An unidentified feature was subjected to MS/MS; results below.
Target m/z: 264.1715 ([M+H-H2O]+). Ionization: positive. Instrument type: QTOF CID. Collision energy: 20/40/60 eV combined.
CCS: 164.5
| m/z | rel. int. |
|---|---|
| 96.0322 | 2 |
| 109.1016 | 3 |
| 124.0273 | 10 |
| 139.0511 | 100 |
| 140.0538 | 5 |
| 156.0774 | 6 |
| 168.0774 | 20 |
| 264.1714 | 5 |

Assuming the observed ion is [M+H-H2O]+, M is 264.1715 + 17.0033 = 281.1748 Da.
Against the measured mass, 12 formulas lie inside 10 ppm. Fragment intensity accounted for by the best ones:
C11H24FN3O4 -1.1 ppm, 2%
C12H28NO4P -2.9 ppm, 2%
C14H23N3O3 +3.0 ppm, 97%
C8H24N7O2P +6.7 ppm, 3%
C14H23N3O3 explains the most fragment signal, so it is taken as the formula (+3.0 ppm, 5 rings plus double bonds).
Proposed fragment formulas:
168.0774 C7H10N3O2+, loss of C7H12
156.0774 C6H10N3O2+, loss of C8H12
139.0511 C6H7N2O2+, loss of C8H15N
124.0273 C5H4N2O2+, loss of C9H18N
This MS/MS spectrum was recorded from COc1cc(C(=O)NCC2(O)CCCC2(C)C)nn1C, which has the formula C14H23N3O3.
